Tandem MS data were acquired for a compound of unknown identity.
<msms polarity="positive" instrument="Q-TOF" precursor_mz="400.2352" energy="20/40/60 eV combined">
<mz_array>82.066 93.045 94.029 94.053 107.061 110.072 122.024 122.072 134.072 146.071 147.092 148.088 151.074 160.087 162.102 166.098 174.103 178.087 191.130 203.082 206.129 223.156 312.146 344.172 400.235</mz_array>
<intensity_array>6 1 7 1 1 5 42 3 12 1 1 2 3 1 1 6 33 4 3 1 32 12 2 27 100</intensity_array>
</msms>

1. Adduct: [M+H]+
2. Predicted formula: C21H29N5O3
3. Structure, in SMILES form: COC1CC(CNC(=O)c2cccnc2OCC(C)C)N(c2cc(C)ncn2)C1
